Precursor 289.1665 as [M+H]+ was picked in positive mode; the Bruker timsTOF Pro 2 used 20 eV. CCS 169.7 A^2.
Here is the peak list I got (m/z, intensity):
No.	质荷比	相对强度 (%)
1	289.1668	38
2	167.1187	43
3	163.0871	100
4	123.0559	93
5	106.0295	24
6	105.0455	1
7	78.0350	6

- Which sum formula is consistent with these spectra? C15H20N4O2
- Suggested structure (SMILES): O=C(NC(C)(C)c1noc(C(C)(C)C)n1)c1ccccn1
